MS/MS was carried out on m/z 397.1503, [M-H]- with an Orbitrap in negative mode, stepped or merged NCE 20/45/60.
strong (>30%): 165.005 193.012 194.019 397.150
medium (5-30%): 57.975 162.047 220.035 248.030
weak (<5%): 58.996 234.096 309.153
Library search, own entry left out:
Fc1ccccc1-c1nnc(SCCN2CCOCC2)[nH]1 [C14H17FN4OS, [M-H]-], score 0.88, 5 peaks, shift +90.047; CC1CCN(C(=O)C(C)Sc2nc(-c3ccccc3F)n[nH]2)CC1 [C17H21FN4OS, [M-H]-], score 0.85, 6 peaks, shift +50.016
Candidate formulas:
C21H23FN4OS (-0.2 ppm), C10H23ClF4N8O2 (+1.8 ppm), C23H24ClFN2O (+3.7 ppm), C14H20F2N10S (+3.7 ppm), C16H18F4N8 (-3.7 ppm); 67 CHNOPSFCl formulas within 5 ppm
Which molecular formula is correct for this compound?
C21H23FN4OS
Main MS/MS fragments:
248.030 C11H7FN3OS-; 234.096 C13H16NOS-; 220.035 C10H7FN3S-; 194.019 C8H5FN3S-; 162.047 C8H5FN3-
Does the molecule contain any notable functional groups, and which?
amide; thioether; benzene ring; aryl fluoride
Tentative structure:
CC(CCc1ccccc1)NC(=O)C(C)Sc1n[nH]c(-c2ccccc2F)n1
